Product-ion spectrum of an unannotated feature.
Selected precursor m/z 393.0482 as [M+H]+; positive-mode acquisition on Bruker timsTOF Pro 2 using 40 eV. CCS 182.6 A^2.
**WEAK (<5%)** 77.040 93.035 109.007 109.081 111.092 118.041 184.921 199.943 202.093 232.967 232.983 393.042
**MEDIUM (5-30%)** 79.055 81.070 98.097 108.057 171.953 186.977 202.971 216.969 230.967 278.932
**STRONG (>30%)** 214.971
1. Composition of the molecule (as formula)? C14H21BrN2O4S
2. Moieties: methoxy, primary amine, sulfonamide, benzene ring, aryl bromide
3. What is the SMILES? COc1cc(Br)c(S(=O)(=O)NC2CCCC2CN)cc1OC
